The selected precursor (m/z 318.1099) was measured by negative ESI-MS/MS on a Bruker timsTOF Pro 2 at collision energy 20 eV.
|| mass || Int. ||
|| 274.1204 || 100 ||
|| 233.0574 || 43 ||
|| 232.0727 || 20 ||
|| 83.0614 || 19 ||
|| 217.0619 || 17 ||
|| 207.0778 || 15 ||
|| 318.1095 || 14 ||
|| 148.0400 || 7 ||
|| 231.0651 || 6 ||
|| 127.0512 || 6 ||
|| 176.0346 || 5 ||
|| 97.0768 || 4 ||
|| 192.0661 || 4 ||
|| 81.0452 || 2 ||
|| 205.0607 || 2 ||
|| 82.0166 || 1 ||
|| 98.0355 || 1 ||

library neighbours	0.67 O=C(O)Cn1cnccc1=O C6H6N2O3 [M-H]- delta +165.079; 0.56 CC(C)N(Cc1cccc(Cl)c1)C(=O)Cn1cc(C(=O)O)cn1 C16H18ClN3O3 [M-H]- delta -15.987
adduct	[M-H]-
formula	C15H17N3O5
name	N-[(1,3-dioxaindan-5-yl)methyl]-2-[5-oxo-3-(propan-2-yl)-4,5-dihydro-1,2,4-oxadiazol-4-yl]acetamide
smiles	CC(C)c1noc(=O)n1CC(=O)NCc1ccc2c(c1)OCO2
